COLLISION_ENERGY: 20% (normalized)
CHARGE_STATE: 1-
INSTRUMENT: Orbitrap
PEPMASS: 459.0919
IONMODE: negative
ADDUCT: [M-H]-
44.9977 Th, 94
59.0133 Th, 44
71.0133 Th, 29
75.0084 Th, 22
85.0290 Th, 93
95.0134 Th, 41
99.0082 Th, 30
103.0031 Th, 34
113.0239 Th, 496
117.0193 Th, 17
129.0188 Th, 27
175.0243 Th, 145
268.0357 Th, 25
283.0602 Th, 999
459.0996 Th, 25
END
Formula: C22H20O11
Smiles: COc1c(OC2OC(C(=O)O)C(O)C(O)C2O)cc2oc(-c3ccccc3)cc(=O)c2c1O
Name: oroxylin A glucuronide
